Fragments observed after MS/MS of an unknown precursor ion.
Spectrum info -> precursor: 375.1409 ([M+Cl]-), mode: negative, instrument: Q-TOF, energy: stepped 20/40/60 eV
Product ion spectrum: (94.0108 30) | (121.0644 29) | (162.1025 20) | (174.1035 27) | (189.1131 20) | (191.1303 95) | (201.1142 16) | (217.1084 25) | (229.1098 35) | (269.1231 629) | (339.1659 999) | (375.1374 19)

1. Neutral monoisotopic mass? 340.1711
2. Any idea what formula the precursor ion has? C16H22ClF2N4O2-
3. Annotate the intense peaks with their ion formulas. 339.1659 C16H21F2N4O2-, 229.1098 C12H13N4O-, 191.1303 C10H15N4-
4. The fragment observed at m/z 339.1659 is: C16H21F2N4O2-
5. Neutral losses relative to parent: ClH (hydrogen chloride) to 339.1659
6. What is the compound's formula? C16H22F2N4O2
7. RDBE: 7
8. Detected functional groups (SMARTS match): amide; alcohol; piperidine
9. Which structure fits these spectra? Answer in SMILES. C(F)(F)(C(=O)N1CCCC(c2n[nH]c(C3CC3)n2)C1)C1(O)CCC1
10. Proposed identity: 1-[3-(5-cyclopropyl-1H-1,2,4-triazol-3-yl)piperidin-1-yl]-2,2-difluoro-2-(1-hydroxycyclobutyl)ethan-1-one
